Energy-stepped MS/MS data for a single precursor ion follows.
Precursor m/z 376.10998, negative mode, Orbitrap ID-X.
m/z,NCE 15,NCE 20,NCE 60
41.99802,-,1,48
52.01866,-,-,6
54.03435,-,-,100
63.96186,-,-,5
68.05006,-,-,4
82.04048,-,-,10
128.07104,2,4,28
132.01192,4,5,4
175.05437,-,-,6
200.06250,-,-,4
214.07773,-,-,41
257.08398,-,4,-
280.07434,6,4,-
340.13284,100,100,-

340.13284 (C16H15FN7O-) dominates at low energy and 54.03435 (C3H4N-) at high energy.
Question: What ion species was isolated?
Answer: [M+Cl]-
Question: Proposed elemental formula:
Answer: C16H16FN7O
Question: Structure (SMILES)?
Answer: Cn1nncc1C(=O)NC1CCc2nnc(-c3ccc(F)cc3)n2C1
